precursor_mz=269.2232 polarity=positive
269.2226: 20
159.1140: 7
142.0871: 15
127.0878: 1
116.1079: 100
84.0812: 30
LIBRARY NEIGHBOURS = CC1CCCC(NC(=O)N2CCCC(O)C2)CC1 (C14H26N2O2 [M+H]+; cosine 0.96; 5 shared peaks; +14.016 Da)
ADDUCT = [M+H]+
NEUTRAL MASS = 268.2151
CANDIDATE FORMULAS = C15H28N2O2 (+3.2 ppm), C8H25FN8O (+8.9 ppm)
FORMULA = C15H28N2O2
PRECURSOR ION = C15H29N2O2+
FRAGMENTS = 159.1140 C7H15N2O2+; 142.0871 C7H12NO2+; 116.1079 C6H14NO+; 84.0812 C5H10N+
DIAGNOSTIC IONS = 84.0812 = tetrahydropyridinium (piperidine type)
SMILES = COC1CCN(C(=O)NC2CCCCCCC2)CC1
NAME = N-cyclooctyl-4-methoxypiperidine-1-carboxamide
INSTRUMENT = Bruker timsTOF Pro 2
COLLISION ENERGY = 20 eV
CCS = 170.1
